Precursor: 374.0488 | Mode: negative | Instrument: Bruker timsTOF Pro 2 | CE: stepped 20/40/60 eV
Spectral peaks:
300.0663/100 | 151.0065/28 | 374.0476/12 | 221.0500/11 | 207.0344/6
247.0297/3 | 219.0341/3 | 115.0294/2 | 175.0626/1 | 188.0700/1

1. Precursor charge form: [M-H]-
2. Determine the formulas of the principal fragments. 221.0500 C9H9N4OS-, 207.0344 C8H7N4OS-
3. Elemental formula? C16H14ClN5O2S
4. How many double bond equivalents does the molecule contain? 12
5. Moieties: amide, thioether, benzene ring, pyrimidine, aryl chloride
6. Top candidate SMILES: Cc1nc2nc(SCC(=O)Nc3cccc(Cl)c3)[nH]c(=O)c2nc1C
7. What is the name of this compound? N-(3-chlorophenyl)-2-[(6,7-dimethyl-4-oxo-3,4-dihydropteridin-2-yl)sulfanyl]acetamide
